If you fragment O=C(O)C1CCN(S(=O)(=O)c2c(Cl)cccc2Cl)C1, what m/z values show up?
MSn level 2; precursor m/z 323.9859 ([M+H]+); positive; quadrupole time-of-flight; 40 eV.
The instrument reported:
144.961: 1.00 (C6H3Cl2+)
160.956: 0.71
172.968: 0.26
208.923: 0.24 (C6H3Cl2O2S+)
87.032: 0.21 (C3H5NO2+)
CCS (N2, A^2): 157.9
